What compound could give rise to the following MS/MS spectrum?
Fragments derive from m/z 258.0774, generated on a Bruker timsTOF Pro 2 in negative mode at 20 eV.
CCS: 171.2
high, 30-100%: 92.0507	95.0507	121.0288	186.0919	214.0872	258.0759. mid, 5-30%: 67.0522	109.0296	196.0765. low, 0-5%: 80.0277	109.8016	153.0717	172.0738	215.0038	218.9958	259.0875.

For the [M-H]- case the neutral comes to 258.0774 + 1.0073 = 259.0847 Da.
23 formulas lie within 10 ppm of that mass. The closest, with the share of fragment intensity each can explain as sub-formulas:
C14H13NO4 +0.8 ppm, 97%
C7H13N7O2S -1.8 ppm, 84%
C11H14FNO5 -3.6 ppm, 97%
C8H14N5O3P +4.8 ppm, 97%
C7H10FN7O3 +6.8 ppm, 97%
Fragment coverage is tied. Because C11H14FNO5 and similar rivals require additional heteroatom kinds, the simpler C14H13NO4 is chosen (+0.8 ppm; RDBE 9).
So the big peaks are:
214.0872 C13H12NO2-, loss of carbon dioxide (CO2)
196.0765 C13H10NO-, loss of CH2O3
186.0919 C12H12NO-, loss of C2O3
121.0288 C7H5O2-, loss of C7H7NO2
109.0296 C6H5O2-, loss of C8H7NO2
95.0507 C6H7O-, loss of C8H5NO3
92.0507 C6H6N-, loss of C8H6O4
80.0277 C5H4O-, loss of C9H8NO3
Record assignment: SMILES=Cc1cc(C)c(C(=O)Nc2cccc(C(=O)O)c2)o1; formula=C14H13NO4
